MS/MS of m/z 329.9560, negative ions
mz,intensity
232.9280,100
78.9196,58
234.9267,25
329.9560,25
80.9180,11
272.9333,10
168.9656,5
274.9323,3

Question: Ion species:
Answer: [M-H]-
Question: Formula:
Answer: C10H10BrN3O3S
Question: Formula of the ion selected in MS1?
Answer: C10H9BrN3O3S-
Question: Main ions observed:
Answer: 232.9280 C7H6BrO2S-, 168.9656 C7H6Br-, 78.9196 Br-
Question: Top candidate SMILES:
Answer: Cc1nc(NS(=O)(=O)c2cc(Br)ccc2C)no1
Question: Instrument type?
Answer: Bruker timsTOF Pro 2
Question: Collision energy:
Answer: stepped 20/40/60 eV
Question: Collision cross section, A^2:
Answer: 160.8
